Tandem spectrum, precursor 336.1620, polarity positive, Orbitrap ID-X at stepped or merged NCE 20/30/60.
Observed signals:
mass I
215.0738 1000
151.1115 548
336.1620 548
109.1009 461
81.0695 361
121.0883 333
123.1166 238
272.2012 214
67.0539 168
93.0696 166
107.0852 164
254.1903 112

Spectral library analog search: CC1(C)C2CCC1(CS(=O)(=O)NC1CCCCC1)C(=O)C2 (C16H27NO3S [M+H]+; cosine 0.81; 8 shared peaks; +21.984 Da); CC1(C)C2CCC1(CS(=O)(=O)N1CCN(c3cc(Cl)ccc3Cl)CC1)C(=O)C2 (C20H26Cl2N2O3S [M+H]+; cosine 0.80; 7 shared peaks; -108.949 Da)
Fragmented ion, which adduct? [M+H]+
Which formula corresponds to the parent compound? C18H25NO3S
Assign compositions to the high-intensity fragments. 215.0738 C10H15O3S+, 151.1115 C10H15O+, 121.0883 C8H11N+, 109.1009 C8H13+, 81.0695 C6H9+
Give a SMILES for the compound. Cc1ccc(NS(=O)(=O)CC23CCC(CC2=O)C3(C)C)cc1C
